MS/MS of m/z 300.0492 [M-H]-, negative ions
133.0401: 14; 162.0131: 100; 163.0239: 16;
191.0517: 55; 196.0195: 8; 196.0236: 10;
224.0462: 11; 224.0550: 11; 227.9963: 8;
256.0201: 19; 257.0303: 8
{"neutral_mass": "301.0555", "candidate_formulas": "C11H15N3O3S2 (+3.3 ppm), C14H6F3N5 (-3.5 ppm), C13H13F2NO3S (-6.5 ppm), C11H18ClF2NS2 (+9.1 ppm); 50 CHNOPSFCl formulas within 10 ppm", "formula": "C11H15N3O3S2", "smiles": "CCn1c(SCCO)nc2cc(S(N)(=O)=O)ccc21", "instrument": "Bruker timsTOF Pro 2", "collision_energy": "40 eV", "ccs": "175.4"}
